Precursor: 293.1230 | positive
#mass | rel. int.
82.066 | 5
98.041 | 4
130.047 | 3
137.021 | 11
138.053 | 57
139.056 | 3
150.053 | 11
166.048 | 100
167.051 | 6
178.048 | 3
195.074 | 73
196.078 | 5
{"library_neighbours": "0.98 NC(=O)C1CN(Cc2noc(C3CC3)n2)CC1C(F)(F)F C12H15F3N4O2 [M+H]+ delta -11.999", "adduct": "[M+H]+", "formula": "C11H15F3N4O2", "fragments": "195.074 C7H10F3N2O+, 166.048 C6H7F3NO+, 150.053 C6H7F3N+, 138.053 C5H7F3N+, 137.021 C5H4F3O+", "groups": "amide, tertiary amine, pyrrolidine, trifluoromethyl", "smiles": "CCc1nc(CN2CC(C(N)=O)C(C(F)(F)F)C2)no1", "name": "(3S,4S)-1-[(5-ethyl-1,2,4-oxadiazol-3-yl)methyl]-4-(trifluoromethyl)pyrrolidine-3-carboxamide", "instrument": "Bruker timsTOF Pro 2", "collision_energy": "40 eV"}
